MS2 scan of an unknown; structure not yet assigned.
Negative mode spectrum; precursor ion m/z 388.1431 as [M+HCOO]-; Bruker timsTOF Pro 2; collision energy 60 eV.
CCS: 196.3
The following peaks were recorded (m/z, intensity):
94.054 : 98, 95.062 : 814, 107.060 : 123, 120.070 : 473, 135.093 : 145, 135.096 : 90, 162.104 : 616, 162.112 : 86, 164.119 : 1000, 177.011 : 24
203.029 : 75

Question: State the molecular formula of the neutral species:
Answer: C19H22ClN3O
Question: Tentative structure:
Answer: Cc1cc(C2CCCN(C(=O)C3CC3c3cccc(Cl)c3)C2)n[nH]1
Question: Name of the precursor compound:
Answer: 1-[2-(3-chlorophenyl)cyclopropanecarbonyl]-3-(5-methyl-1H-pyrazol-3-yl)piperidine
